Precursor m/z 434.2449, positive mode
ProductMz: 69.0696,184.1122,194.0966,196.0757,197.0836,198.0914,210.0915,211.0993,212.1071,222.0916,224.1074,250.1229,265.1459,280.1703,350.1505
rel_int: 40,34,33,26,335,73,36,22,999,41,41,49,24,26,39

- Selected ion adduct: [M+H]+
- What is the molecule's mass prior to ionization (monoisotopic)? 433.2365
- Elemental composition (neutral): C26H31N3O3
- Label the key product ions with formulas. 350.1505 C20H20N3O3+, 250.1229 C17H16NO+, 224.1074 C15H14NO+, 222.0916 C15H12NO+, 212.1071 C14H14NO+, 198.0914 C13H12NO+, 197.0836 C13H11NO+, 69.0696 C5H9+
- Name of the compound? Asperversiamide F
- In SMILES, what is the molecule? C=CC(C)(C)c1[nH]c2cc3c(cc2c1CC1NC(=O)C2CCCN2C1=O)C=CC(C)(C)O3
- Which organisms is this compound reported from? Paecilomyces variotii, Aspergillus versicolor
- Instrument: Orbitrap ID-X
- Which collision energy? NCE 60
